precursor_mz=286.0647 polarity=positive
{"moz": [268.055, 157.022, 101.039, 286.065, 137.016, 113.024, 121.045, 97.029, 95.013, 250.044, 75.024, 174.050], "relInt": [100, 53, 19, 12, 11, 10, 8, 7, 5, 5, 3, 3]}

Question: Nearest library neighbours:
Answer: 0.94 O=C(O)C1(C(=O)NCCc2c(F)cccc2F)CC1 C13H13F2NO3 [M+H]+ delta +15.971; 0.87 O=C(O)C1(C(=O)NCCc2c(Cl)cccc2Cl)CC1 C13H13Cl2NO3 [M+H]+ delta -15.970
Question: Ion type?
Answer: [M+H]+
Question: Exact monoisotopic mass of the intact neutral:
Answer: 285.0568
Question: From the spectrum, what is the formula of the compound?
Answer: C13H13ClFNO3
Question: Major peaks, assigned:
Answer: 268.055 C13H12ClFNO2+; 157.022 C8H7ClF+; 113.024 C5H5O3+
Question: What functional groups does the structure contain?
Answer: carboxylic acid, amide, benzene ring, aryl fluoride, aryl chloride
Question: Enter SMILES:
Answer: O=C(O)C1(C(=O)NCCc2c(F)cccc2Cl)CC1
Question: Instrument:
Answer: Bruker timsTOF Pro 2
Question: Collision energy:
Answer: 20/40/60 eV combined
Question: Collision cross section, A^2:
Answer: 156.6
